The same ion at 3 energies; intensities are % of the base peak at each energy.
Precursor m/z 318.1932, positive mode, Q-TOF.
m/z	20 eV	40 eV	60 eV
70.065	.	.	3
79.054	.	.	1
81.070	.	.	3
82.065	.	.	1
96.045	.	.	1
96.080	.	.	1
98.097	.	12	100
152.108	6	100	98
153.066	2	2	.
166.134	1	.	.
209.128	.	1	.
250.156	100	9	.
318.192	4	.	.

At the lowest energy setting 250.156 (C13H20N3O2+) is the base peak; at the highest, 98.097 (C6H12N+) is.
Adduct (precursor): [M+H]+. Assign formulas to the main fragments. 250.156 C13H20N3O2+; 152.108 C9H14NO+; 98.097 C6H12N+. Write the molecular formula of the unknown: C16H23N5O2. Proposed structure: Cc1noc(CCCC(=O)N2CCCCC2Cn2cccn2)n1.
